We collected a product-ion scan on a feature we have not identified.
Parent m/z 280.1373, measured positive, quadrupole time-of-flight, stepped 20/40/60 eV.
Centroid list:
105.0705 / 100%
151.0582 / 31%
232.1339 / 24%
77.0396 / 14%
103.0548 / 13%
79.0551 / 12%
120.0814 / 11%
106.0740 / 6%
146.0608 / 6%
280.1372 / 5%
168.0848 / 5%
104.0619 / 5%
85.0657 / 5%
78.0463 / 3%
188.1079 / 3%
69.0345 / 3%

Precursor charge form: [M+H]+. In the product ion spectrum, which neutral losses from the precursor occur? CH4S (methanethiol) to 232.1339. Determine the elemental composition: C15H21NO2S. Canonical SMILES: c1cc(CNC(=O)C2CCOC2C)cc(CSC)c1.
